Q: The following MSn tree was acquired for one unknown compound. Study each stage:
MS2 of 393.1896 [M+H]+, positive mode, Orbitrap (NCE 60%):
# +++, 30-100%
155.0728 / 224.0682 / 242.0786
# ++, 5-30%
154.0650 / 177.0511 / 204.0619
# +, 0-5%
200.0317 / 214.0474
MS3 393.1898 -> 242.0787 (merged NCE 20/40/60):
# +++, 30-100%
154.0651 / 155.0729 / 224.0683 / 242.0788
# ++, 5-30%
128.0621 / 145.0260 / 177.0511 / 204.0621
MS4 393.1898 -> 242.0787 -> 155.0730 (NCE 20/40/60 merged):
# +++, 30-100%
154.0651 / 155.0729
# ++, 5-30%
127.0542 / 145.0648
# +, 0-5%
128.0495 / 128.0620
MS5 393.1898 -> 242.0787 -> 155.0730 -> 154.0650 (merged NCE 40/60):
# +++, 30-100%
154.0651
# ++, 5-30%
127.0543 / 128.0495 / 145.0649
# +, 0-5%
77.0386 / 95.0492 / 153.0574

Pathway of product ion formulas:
C20H24F3N4O+ -(C8H13N3)-> C12H11F3NO+ -(CH2F3O)-> C11H9N+ -(H)-> C11H8N+
Which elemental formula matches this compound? C20H23F3N4O
Give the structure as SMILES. C1CN(C(=O)c2ccc(C(F)(F)F)cc2N2CCCC2)CCC1c1cn[nH]c1
